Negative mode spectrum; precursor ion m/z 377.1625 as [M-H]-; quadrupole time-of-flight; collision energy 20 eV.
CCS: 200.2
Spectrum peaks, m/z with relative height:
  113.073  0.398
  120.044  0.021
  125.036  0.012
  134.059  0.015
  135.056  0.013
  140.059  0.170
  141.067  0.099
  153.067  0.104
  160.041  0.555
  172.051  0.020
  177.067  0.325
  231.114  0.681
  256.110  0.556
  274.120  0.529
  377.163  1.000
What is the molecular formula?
C21H22N4O3
Suggested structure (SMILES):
CC(C)C(NC(=O)CNC(=O)c1ccccc1)c1nc(-c2ccccc2)no1
Q: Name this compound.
N-[2-methyl-1-(3-phenyl-1,2,4-oxadiazol-5-yl)propyl]-2-(phenylformamido)acetamide
